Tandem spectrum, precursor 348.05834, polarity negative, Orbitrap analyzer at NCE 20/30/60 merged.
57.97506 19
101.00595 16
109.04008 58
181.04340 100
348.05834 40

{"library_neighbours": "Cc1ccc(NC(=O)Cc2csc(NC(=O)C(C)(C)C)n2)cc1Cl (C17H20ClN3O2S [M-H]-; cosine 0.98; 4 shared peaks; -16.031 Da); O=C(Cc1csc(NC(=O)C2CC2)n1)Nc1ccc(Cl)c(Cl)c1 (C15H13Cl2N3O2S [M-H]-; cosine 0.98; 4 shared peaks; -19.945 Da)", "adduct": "[M-H]-", "candidate_formulas": "C16H16ClN3O2S (+1.3 ppm), C12H6F3N9O (+2.5 ppm), C12H14F6NO2P (-2.9 ppm), C9H18F2N3O5PS (-4.8 ppm); 53 CHNOPSFCl formulas within 5 ppm", "formula": "C16H16ClN3O2S", "fragments": "181.04340 C8H9N2OS-", "name": "N-[4-({[(4-chlorophenyl)methyl]carbamoyl}methyl)-1,3-thiazol-2-yl]cyclopropanecarboxamide", "smiles": "O=C(Cc1csc(NC(=O)C2CC2)n1)NCc1ccc(Cl)cc1"}
